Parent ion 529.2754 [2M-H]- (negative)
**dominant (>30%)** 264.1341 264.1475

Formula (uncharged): C13H19N3O3. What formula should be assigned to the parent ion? C26H37N6O6-. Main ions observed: 264.1341 C13H18N3O3-. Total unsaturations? 6. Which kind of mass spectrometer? Bruker timsTOF Pro 2. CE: 20 eV. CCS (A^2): 226.1.
